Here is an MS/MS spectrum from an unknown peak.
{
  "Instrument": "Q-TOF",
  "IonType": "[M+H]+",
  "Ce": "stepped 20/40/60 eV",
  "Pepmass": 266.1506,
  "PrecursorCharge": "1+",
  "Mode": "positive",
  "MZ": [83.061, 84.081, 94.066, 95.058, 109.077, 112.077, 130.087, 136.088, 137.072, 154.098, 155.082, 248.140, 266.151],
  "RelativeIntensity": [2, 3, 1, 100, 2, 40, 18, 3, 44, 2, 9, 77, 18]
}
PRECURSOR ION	C13H20N3O3+
NEUTRAL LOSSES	H2O (water) to 248.140
FORMULA	C13H19N3O3
SMILES	Cn1cc(CCC(=O)NC2CCCC2C(=O)O)cn1
